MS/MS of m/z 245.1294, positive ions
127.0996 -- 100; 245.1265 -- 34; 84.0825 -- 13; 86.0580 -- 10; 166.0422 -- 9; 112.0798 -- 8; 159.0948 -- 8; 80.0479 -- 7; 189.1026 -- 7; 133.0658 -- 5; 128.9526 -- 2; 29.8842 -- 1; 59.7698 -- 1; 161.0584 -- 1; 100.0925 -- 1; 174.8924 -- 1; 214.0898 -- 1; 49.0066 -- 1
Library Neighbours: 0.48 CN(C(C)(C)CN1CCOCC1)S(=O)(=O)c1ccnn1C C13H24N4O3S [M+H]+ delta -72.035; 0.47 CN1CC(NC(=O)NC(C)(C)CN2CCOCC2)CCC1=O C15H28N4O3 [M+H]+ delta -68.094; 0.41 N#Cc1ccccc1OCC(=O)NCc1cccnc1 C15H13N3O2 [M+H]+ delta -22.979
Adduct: [M+H-H2O]+
Neutral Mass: 262.1317
Formula: C14H18N2O3
Fragments: 189.1026 C11H13N2O+; 127.0996 C7H13NO+; 84.0825 C5H10N+
Smiles: CC(Oc1cccc(C#N)c1)C(=O)N(C)C(C)CO
Instrument: Bruker timsTOF Pro 2
Collision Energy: 20/40/60 eV combined
Ccs: 157.7
